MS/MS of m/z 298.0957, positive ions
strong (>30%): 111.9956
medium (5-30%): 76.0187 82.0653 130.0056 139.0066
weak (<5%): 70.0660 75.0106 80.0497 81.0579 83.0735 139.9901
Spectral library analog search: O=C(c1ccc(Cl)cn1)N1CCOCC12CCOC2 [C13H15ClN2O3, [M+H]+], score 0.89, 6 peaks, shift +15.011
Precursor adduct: [M+H]+
Composition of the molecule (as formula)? C13H16ClN3O3
Precursor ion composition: C13H17ClN3O3+
Annotated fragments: 139.9901 C6H3ClNO+; 139.0066 C6H4ClN2+; 111.9956 C5H3ClN+; 82.0653 C5H8N+; 76.0187 C5H2N+; 70.0660 C4H8N+
functional_groups: amide, methoxy, carbamate, pyridine, piperidine, aryl chloride
Proposed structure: COC(=O)N1CCC(NC(=O)c2cc(Cl)ccn2)CC1
MS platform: Bruker timsTOF Pro 2
Collision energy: 60 eV
CCS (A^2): 161.7
